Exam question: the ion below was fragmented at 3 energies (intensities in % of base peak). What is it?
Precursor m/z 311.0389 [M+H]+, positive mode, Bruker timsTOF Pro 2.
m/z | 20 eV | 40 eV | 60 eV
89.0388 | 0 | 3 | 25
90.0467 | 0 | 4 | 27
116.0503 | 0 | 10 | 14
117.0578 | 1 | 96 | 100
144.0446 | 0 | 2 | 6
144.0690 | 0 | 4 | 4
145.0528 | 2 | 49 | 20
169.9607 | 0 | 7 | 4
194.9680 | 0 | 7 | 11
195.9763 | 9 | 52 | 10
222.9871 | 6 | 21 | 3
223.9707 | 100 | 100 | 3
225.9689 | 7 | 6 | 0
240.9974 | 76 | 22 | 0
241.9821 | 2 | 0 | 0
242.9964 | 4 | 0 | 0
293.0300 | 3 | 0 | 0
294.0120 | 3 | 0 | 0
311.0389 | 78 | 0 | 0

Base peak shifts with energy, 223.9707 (C9H7BrNO+) first, then 117.0578 (C8H7N+) at the top of the ramp.
fragments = 240.9974 C9H10BrN2O+, 223.9707 C9H7BrNO+, 222.9871 C9H8BrN2+, 195.9763 C8H7BrN+, 194.9680 C8H6BrN+, 145.0528 C9H7NO+, 117.0578 C8H7N+, 116.0503 C8H6N+
formula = C13H15BrN2O2
smiles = C=CC(CO)NC(=O)c1cc(Br)cnc1C1CC1
